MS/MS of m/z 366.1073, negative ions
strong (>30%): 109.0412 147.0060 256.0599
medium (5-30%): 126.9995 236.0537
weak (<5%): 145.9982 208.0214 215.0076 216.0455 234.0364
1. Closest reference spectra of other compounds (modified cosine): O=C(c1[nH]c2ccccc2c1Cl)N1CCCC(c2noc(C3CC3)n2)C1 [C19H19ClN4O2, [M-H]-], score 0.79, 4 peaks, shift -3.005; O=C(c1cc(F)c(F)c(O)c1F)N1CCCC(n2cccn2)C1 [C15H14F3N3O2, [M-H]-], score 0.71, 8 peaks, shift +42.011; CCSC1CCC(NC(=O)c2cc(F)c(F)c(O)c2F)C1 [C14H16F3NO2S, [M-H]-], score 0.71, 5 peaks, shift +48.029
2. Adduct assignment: [M-H]-
3. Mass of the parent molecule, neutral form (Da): 367.1144
4. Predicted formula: C17H16F3N3O3
5. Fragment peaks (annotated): 256.0599 C12H9F3NO2-; 147.0060 C6H2F3O-; 109.0412 C5H5N2O-
6. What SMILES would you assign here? O=C(NC1(c2noc(C3CC3)n2)CCCC1)c1cc(F)c(F)c(O)c1F
7. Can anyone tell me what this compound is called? N-[1-(5-cyclopropyl-1,2,4-oxadiazol-3-yl)cyclopentyl]-2,4,5-trifluoro-3-hydroxybenzamide
8. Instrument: Bruker timsTOF Pro 2
9. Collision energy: 40 eV
10. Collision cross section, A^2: 188.0
